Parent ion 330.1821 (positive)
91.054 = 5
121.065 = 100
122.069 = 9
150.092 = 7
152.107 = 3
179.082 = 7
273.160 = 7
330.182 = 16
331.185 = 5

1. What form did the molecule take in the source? [M+H]+
2. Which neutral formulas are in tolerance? C11H23N9OS (+0.6 ppm), C15H30ClF2NS (-2.2 ppm), C18H23N3O3 (+2.7 ppm), C15H24F5NO (-9.1 ppm); 35 CHNOPSFCl formulas within 10 ppm
3. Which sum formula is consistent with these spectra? C18H23N3O3
4. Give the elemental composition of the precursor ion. C18H24N3O3+
5. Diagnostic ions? 91.054 = benzyl/tropylium
6. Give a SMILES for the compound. COc1ccccc1CN(C)C(=O)C1CCCOC1c1cn[nH]c1
7. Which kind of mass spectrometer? Bruker timsTOF Pro 2
8. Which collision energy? 20 eV
9. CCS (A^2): 174.6
